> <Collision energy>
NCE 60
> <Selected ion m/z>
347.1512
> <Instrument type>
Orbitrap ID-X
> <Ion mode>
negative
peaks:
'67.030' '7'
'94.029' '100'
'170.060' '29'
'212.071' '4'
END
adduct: [M-H]-
candidate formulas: C16H25FO7 (+0.1 ppm), C20H20N4O2 (-0.4 ppm), C12H24N6O4S (+1.4 ppm), C9H25FN6O5S (-1.8 ppm), C17H21FN4O3 (-3.7 ppm); 31 CHNOPSFCl formulas within 5 ppm
formula: C20H20N4O2
precursor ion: C20H19N4O2-
smiles: C(=O)(NC1CC(Cn2cccn2)C1)c1ccc(Oc2cccnc2)cc1
